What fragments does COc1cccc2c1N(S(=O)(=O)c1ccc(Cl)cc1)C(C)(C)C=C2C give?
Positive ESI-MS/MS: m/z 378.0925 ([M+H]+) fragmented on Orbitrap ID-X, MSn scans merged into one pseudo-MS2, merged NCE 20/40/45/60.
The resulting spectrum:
strong (>30%): 145.0885 173.0835 188.1068
medium (5-30%): 128.0619 130.0650 144.0807 171.0804 203.1303 378.0924
weak (<5%): 143.0854 161.0833
